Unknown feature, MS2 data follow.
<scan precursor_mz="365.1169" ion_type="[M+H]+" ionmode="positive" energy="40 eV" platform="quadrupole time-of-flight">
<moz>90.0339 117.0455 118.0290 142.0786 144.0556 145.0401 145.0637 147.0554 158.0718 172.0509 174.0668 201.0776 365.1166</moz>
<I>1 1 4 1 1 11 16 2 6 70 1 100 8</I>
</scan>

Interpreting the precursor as [M+H]+ gives M = 365.1169 - 1.0073, i.e. 364.1096 Da.
Formula: C20H17ClN4O, +1.5 ppm, RDBE 14 (one of 123 candidates at 10 ppm).
Product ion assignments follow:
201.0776 C10H9N4O+, loss of C10H9Cl
172.0509 C9H6N3O+, loss of C11H12ClN
145.0637 C10H9O+, loss of C10H9ClN4
118.0290 C7H4NO+, loss of C13H14ClN3
The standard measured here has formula C20H17ClN4O and structure O=C(c1ccc(-n2cncn2)cc1)N1CC=C(c2cccc(Cl)c2)CC1.
